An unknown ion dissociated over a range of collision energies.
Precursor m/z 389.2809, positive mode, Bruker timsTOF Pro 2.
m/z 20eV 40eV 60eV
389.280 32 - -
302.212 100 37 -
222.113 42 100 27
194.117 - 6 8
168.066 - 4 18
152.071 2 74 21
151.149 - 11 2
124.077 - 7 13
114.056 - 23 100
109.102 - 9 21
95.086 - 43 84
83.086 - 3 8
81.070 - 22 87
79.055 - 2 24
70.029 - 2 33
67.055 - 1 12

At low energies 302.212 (C19H28NO2+) dominates the spectrum; 114.056 (C5H8NO2+) does so at high energies.
ADDUCT	[M+H]+
FRAGMENTS	302.212 C19H28NO2+; 222.113 C12H16NO3+; 168.066 C8H10NO3+; 152.071 C8H10NO2+; 151.149 C11H19+; 124.077 C7H10NO+; 114.056 C5H8NO2+; 109.102 C8H13+
FORMULA	C23H36N2O3
NAME	6-(morpholine-4-carbonyl)-N-{spiro[5.5]undecan-3-yl}cyclohex-3-ene-1-carboxamide
SMILES	O=C(NC1CCC2(CCCCC2)CC1)C1CC=CCC1C(=O)N1CCOCC1
